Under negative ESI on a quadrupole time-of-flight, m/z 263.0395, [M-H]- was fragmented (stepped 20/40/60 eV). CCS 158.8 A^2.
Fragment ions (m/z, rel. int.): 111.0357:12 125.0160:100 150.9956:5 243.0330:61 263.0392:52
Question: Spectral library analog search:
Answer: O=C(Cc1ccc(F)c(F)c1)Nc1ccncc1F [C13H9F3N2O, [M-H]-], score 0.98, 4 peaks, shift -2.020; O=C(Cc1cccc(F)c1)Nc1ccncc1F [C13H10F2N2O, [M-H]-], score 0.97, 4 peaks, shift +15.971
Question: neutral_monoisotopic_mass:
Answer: 264.0466
Question: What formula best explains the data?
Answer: C13H10ClFN2O
Question: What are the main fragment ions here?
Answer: 243.0330 C13H8ClN2O-; 150.9956 C8H4ClO-; 111.0357 C5H4FN2-
Question: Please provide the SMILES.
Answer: O=C(Cc1cccc(Cl)c1)Nc1ccncc1F
Question: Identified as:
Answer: 2-(3-chlorophenyl)-N-(3-fluoropyridin-4-yl)acetamide
